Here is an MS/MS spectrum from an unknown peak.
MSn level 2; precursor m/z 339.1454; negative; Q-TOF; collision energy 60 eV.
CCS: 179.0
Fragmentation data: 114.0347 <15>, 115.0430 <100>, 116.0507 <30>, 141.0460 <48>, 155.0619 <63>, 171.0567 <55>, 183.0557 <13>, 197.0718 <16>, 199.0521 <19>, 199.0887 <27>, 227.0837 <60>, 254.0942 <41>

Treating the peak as [M-H]- leaves a neutral of 339.1454 + 1.0073 = 340.1527 Da.
Of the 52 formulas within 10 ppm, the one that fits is C18H20N4O3 (-2.5 ppm, RDBE 11).
Proposed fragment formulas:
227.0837 C13H11N2O2-, loss of C5H8N2O
199.0887 C12H11N2O-, loss of C6H8N2O2
171.0567 C10H7N2O-, loss of C8H12N2O2
155.0619 C10H7N2-, loss of C8H12N2O3
141.0460 C9H5N2-, loss of C9H14N2O3
116.0507 C8H6N-, loss of C10H13N3O3
115.0430 C8H5N-, loss of C10H14N3O3
Rough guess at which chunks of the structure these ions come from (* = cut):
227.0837 *C1CN(C(=O)c2ccc3cc[nH]c3c2)CCO1
199.0887 *CCN(C*)C(=O)c1ccc2cc[nH]c2c1
116.0507 *c1ccc2cc[nH]c2c1
115.0430 *c1ccc2cc[nH]c2c1
Solution: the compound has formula C18H20N4O3 and SMILES CC(C)c1nnc(C2CN(C(=O)c3ccc4cc[nH]c4c3)CCO2)o1.
